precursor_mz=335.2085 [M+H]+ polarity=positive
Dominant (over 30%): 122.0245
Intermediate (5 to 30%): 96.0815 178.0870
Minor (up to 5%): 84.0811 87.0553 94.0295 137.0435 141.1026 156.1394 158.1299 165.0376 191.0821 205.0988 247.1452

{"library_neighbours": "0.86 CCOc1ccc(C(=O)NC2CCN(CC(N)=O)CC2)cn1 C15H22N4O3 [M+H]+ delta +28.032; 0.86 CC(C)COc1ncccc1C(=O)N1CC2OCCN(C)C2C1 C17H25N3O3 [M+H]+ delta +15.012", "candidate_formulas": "C17H26N4O3 (+2.2 ppm), C16H31ClN2O3 (-3.3 ppm), C12H27ClN8O (+4.8 ppm), C15H23FN8 (-5.2 ppm), C12H24F2N8O (-8.6 ppm); 20 CHNOPSFCl formulas within 10 ppm", "formula": "C17H26N4O3", "precursor_ion": "C17H27N4O3+", "smiles": "CC(C)COc1ccc(C(=O)NC2CCN(CC(N)=O)CC2)cn1", "name": "N-[1-(carbamoylmethyl)piperidin-4-yl]-6-(2-methylpropoxy)pyridine-3-carboxamide", "instrument": "Bruker timsTOF Pro 2", "collision_energy": "40 eV", "ccs": "192.6"}
